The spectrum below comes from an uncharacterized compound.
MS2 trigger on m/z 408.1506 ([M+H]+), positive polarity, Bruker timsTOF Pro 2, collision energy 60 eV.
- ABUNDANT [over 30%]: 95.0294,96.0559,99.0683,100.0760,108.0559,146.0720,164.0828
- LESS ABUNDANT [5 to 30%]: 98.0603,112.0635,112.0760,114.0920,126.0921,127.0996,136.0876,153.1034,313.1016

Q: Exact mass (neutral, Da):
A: 407.1427
Q: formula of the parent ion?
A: C18H23FN5O3S+
Q: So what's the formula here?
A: C18H22FN5O3S
Q: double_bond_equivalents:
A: 10
Q: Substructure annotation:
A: amide; aniline nitrogen; sulfonamide; benzene ring; piperazine; pyrimidine; aryl fluoride
Q: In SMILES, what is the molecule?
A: O=C(CCCNc1ncccn1)N1CCN(S(=O)(=O)c2cccc(F)c2)CC1
